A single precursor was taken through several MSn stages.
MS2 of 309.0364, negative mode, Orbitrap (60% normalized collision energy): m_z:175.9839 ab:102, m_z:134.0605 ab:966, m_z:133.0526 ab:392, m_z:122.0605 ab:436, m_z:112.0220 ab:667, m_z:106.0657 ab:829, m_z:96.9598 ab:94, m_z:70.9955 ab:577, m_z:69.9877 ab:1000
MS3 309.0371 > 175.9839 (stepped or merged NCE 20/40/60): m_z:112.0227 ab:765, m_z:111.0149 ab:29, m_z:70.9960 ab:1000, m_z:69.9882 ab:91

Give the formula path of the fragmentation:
C13H13N2O3S2- -(C8H7NO)-> C5H6NO2S2-
Note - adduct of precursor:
[M-H]-
Write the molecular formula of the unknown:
C13H14N2O3S2
Elucidated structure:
Cc1nc(C)c(S(=O)(=O)Nc2ccc3c(c2)COC3)s1
